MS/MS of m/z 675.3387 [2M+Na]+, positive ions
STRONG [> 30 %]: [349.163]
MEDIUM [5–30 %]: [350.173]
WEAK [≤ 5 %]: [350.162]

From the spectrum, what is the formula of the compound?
C18H22N4O2
Instrument:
Bruker timsTOF Pro 2
Energy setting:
40 eV
CCS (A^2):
256.7
